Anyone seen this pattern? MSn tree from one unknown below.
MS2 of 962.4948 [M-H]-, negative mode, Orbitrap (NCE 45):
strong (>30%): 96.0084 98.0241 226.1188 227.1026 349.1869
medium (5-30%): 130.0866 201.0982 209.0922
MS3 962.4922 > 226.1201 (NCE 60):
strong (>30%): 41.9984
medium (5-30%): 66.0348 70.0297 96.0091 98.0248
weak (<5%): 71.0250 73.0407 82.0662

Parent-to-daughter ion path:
C43H68N11O14- -(C33H52N8O11)-> C10H16N3O3-
- Give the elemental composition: C43H69N11O14
- State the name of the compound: Carcinoembryonic Antigen CEA
- Can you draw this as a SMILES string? CC(C)CC(NC(=O)C(CC(N)=O)NC(=O)C(CC(C)C)NC(=O)C(CC(N)=O)NC(=O)C(C)NC(=O)CNC(=O)C(CO)NC(=O)C(CC(C)C)NC(=O)C(N)Cc1ccc(O)cc1)C(=O)O
